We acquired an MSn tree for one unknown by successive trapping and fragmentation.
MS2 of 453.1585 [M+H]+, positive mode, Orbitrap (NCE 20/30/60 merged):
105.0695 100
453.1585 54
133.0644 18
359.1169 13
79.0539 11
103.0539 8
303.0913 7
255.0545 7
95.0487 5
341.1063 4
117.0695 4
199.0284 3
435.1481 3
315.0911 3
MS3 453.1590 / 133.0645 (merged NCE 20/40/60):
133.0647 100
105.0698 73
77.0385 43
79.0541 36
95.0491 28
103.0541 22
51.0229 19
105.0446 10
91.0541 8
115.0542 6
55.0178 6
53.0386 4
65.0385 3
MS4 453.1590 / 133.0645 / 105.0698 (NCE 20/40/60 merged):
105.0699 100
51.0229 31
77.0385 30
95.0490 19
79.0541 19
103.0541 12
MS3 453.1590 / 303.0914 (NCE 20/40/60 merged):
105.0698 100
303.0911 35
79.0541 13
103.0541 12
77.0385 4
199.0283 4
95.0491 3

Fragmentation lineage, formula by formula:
C23H25N4O4S+, minus C14H16N4O3S gives C9H9O+, minus CO gives C8H9+
FORMULA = C23H24N4O4S
SMILES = Cn1c(=O)[nH]c(=O)c2c1nc(SCCc1ccccc1)n2CC(O)COc1ccccc1
NAME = 7-(2-hydroxy-3-phenoxypropyl)-3-methyl-8-[(2-phenylethyl)sulfanyl]-3,7-dihydro-1H-purine-2,6-dione
